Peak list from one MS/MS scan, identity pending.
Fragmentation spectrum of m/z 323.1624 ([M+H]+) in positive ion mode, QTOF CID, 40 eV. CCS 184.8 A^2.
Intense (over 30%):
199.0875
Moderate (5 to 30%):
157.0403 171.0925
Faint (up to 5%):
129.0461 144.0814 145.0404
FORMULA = C17H18N6O
SMILES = N#Cc1cc(C(=O)Nc2n[nH]c(C3CC3)n2)ccc1N1CCCC1
NAME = 3-cyano-N-(5-cyclopropyl-1H-1,2,4-triazol-3-yl)-4-(pyrrolidin-1-yl)benzamide
